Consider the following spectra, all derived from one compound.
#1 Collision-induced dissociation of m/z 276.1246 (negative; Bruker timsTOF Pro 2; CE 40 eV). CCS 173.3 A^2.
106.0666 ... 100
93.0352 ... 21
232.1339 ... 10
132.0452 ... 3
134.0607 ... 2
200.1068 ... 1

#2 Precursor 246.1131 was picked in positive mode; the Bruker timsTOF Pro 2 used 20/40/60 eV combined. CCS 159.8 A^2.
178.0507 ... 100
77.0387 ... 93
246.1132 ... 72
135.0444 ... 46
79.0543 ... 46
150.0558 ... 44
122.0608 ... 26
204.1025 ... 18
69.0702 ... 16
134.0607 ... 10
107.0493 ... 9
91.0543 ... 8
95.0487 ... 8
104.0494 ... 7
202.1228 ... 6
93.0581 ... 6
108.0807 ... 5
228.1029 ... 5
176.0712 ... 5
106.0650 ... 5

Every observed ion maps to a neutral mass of 277.1319 from 276.1246 as [M-H]-; 277.1320 from 246.1131 as [M+H-CH3OH]+.
Which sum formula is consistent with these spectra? C15H19NO4
What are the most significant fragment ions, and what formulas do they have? from the [M+H-CH3OH]+ precursor, 178.0507 C9H8NO3+, 150.0558 C8H8NO2+, 135.0444 C8H7O2+, 79.0543 C6H7+, 77.0387 C6H5+
Best-matching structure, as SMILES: COC1(CC(=O)Nc2ccc(C(=O)O)c(C)c2)CCC1
